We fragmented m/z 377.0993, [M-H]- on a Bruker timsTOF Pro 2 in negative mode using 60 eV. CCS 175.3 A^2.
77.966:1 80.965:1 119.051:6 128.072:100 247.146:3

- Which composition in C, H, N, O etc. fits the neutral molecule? C15H20F2N2O5S
- Give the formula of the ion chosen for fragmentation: C15H19F2N2O5S-
- Fragment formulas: 128.072 C6H10NO2-
- Predicted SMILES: CC(NS(=O)(=O)N1CCC(C(=O)O)CC1)c1cccc(OC(F)F)c1
